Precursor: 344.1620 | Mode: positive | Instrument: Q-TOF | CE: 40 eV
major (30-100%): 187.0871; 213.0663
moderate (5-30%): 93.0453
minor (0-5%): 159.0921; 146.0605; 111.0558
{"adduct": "[M+H]+", "precursor_ion": "C18H22N3O4+", "fragments": "213.0663 C12H9N2O2+, 187.0871 C11H11N2O+, 93.0453 C5H5N2+", "formula": "C18H21N3O4", "groups": "methoxy; urea; benzene ring; pyridine", "smiles": "n1ccc(NC(=O)NC2COCCC2OC)cc1Oc1ccccc1"}
